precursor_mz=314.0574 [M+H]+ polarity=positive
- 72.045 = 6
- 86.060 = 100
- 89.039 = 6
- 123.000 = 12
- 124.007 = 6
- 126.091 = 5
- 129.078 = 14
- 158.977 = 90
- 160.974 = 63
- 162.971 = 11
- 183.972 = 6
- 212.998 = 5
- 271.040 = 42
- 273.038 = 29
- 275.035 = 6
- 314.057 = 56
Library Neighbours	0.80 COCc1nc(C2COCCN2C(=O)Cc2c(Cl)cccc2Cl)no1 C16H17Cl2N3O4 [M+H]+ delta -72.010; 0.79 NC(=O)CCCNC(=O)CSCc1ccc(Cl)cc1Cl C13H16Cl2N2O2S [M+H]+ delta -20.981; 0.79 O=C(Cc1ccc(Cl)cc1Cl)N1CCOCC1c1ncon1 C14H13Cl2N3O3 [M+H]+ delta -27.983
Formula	C12H13Cl2N5O
Smiles	C(c1ccc(Cl)c(Cl)c1)c1nnn(CC(=O)NCC)n1
Instrument	Bruker timsTOF Pro 2
Collision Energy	stepped 20/40/60 eV
Ccs	173.4
